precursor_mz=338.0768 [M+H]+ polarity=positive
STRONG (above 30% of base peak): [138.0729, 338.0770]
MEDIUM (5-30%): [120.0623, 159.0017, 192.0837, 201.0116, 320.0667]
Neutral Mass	337.0693
Formula	C14H15ClF3NO3
Precursor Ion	C14H16ClF3NO3+
Smiles	O=C(CCOc1ccc(F)c(Cl)c1)N1CC(F)(F)CC1CO
Name	3-(3-chloro-4-fluorophenoxy)-1-[4,4-difluoro-2-(hydroxymethyl)pyrrolidin-1-yl]propan-1-one
Instrument	Bruker timsTOF Pro 2
Collision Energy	20 eV
Ccs	167.8
